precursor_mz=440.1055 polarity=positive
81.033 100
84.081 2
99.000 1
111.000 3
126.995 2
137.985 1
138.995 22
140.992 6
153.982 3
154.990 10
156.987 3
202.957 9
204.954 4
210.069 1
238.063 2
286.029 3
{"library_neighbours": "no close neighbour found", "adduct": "[M+H]+", "neutral_mass": "439.0969", "formula": "C19H22ClN3O5S", "fragments": "202.957 C7H4ClO3S+, 138.995 C7H4ClO+, 81.033 C5H5O+", "rdbe": "10", "smiles": "O=C(CNC(=O)c1cc(S(=O)(=O)N2CCCCC2)ccc1Cl)NCc1ccco1", "instrument": "Bruker timsTOF Pro 2", "collision_energy": "60 eV", "ccs": "213.1"}
